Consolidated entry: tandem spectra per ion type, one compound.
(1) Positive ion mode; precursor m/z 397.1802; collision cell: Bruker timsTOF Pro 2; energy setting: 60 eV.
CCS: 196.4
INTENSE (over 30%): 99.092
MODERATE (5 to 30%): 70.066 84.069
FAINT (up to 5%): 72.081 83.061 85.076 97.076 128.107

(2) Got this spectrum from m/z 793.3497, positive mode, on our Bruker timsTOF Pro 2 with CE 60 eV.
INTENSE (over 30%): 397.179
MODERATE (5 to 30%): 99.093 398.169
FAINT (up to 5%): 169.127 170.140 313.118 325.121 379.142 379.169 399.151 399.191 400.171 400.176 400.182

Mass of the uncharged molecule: 396.1729 from 397.1802 as [M+H]+; 396.1712 from 793.3497 as [2M+H]+.
FORMULA	C19H28N2O5S
FRAGMENTS	from the [M+H]+ precursor, 99.092 C5H11N2+, 97.076 C5H9N2+, 84.069 C4H8N2+, 70.066 C4H8N+
SMILES	CC(C)c1ccc(C(=O)O)cc1S(=O)(=O)N1CCN(CC2CCOC2)CC1
